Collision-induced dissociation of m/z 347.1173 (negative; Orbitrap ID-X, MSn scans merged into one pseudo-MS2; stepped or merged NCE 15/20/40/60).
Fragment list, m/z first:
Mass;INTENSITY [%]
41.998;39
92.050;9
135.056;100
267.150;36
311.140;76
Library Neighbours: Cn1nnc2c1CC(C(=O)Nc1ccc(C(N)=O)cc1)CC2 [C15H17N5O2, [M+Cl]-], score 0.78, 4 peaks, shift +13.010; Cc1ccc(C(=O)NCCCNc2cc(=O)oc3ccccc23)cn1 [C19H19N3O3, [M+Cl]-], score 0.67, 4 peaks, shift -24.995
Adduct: [M+Cl]-
Candidate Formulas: C10H22ClFN6O2 (+0.7 ppm), C13H23F3N2OS (-1.3 ppm), C18H20N2O3 (+1.6 ppm), C16H25O4P (-3.7 ppm); 19 CHNOPSFCl formulas within 5 ppm
Formula: C18H20N2O3
Fragments: 311.140 C18H19N2O3-, 267.150 C17H19N2O-, 135.056 C7H7N2O-, 92.050 C6H6N-, 41.998 CNO-
Neutral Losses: ClH (hydrogen chloride) to 311.140
Diagnostic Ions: 41.998 = cyanate
Smiles: c1cc(C(C)C)ccc1CNC(=O)c1cc(C(=O)O)cnc1C
